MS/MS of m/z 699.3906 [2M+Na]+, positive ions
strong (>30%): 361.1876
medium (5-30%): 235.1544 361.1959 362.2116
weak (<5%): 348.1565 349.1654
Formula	C21H26N2O2
Instrument	Bruker timsTOF Pro 2
Collision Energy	20/40/60 eV combined
